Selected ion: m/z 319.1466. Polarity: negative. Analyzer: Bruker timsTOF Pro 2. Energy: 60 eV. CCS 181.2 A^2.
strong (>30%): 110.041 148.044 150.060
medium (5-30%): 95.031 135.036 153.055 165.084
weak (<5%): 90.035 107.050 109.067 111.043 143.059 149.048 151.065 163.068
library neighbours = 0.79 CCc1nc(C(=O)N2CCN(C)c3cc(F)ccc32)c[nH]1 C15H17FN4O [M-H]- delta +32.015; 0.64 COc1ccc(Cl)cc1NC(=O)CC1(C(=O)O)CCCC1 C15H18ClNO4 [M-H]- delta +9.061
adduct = [M-H]-
formula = C17H21FN2O3
groups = carboxylic acid, amide, aniline nitrogen, benzene ring, aryl fluoride
smiles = CN1CCN(C(=O)C2CCC(C(=O)O)CC2)c2ccc(F)cc21
name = 4-(6-fluoro-4-methyl-1,2,3,4-tetrahydroquinoxaline-1-carbonyl)cyclohexane-1-carboxylic acid
